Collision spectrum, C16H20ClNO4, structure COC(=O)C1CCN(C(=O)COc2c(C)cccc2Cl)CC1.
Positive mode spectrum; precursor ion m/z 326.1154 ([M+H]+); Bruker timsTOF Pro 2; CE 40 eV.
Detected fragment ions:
mz: [82.0652, 84.0808, 112.0758, 113.0600, 125.0158, 126.0916, 128.0709, 142.0869, 144.1022, 155.0263, 156.1021]
intensity: [49, 5, 3, 3, 6, 13, 8, 100, 4, 11, 7]
Collision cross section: 175.7
